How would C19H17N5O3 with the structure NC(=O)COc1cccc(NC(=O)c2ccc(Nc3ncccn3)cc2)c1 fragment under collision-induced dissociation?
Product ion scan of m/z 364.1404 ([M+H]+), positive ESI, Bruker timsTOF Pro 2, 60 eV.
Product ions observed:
199.079   3 / 199.062   2 / 198.066   36 / 172.088   7 / 171.090   2 / 170.072   100 / 169.066   5 / 168.056   3 / 148.046   2 / 143.062   10 / 116.049   5 / 110.061   2 / 103.053   2 / 90.034   6
CCS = 267.2
